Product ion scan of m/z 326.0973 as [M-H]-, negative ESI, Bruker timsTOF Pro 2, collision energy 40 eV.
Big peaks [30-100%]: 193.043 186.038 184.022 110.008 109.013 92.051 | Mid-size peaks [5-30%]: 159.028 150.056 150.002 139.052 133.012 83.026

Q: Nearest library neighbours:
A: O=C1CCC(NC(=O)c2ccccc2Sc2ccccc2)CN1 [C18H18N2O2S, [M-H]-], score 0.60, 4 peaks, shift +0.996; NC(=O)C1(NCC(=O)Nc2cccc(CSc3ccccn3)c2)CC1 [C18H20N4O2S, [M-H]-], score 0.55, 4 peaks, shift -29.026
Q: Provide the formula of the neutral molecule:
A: C17H17N3O2S
Q: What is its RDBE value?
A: 11
Q: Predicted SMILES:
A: C=CCNC(=O)CNC(=O)c1cccnc1Sc1ccccc1
